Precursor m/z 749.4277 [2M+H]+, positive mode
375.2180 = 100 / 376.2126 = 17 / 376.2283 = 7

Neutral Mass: 374.2107
Formula: C23H26N4O
Fragments: 375.2180 C23H27N4O+
Instrument: Bruker timsTOF Pro 2
Collision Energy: 20 eV
Ccs: 281.9
